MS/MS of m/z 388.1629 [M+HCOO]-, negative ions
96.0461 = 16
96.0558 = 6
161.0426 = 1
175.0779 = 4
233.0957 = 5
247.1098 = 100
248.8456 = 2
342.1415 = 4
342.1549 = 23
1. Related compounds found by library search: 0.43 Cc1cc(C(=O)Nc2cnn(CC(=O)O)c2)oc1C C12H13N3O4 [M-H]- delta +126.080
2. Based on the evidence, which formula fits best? C17H21N5O3
3. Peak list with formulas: 342.1549 C17H20N5O3-; 247.1098 C13H15N2O3-; 175.0779 C11H11O2-; 96.0558 C4H6N3-; 96.0461 C5H6NO-
4. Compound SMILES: Cc1nnc2n1CCN(C(C)C(=O)NCc1ccc3c(c1)OCO3)C2
5. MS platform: Bruker timsTOF Pro 2
6. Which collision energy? 40 eV
7. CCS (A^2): 191.8
